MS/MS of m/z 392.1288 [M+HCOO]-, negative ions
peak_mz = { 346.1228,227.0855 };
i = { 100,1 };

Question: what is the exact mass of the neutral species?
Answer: 347.1304
Question: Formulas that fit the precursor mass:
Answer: C17H21N3O3S (+0.7 ppm), C12H28Cl2N3O2P (+2.8 ppm), C12H16F3N7O2 (-3.3 ppm), C13H20F2N5O2P (-4.8 ppm); 37 CHNOPSFCl formulas within 5 ppm
Question: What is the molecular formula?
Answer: C17H21N3O3S
Question: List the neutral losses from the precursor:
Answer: CH2O2 (formic acid from the adduct) to 346.1228
Question: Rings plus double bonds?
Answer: 9
Question: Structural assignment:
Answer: Cn1cc(S(=O)(=O)N2CCCCC2)cc1C(=O)Nc1ccccc1
Question: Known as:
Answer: 1-METHYL-N-PHENYL-4-(PIPERIDINE-1-SULFONYL)-1H-PYRROLE-2-CARBOXAMIDE
Question: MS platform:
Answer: Orbitrap ID-X
Question: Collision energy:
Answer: NCE 20%
